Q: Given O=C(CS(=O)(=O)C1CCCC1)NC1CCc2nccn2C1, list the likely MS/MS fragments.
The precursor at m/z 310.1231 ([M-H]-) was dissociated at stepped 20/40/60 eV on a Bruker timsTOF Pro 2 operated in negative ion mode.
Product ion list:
strong (>30%): 147.0486 [C6H11O2S-] 78.9867 [CH3O2S-] 310.1242 [C14H20N3O3S-]
medium (5-30%): 63.9636 [O2S-]
Collision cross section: 174.1
